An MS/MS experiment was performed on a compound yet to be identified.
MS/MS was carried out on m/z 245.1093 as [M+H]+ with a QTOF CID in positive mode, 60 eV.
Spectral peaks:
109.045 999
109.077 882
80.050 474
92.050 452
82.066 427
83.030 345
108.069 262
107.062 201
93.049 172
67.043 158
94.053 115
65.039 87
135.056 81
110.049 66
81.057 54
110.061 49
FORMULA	C14H13FN2O
GROUPS	amide, benzene ring, pyridine, aryl fluoride
SMILES	Cc1ccncc1NC(=O)Cc1ccc(F)cc1
